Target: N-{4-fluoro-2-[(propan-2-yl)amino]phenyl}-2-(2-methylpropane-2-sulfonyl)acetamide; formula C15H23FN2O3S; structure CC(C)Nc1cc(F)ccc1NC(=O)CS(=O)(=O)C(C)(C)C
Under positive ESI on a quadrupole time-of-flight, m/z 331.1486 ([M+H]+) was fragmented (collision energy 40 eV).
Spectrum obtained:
Mass	I	label
110.0406	8	C6H5FN+
127.0672	100	C6H8FN2+
151.0672	21	C8H8FN2+
169.0775	4	C8H10FN2O+
CCS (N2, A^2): 174.1
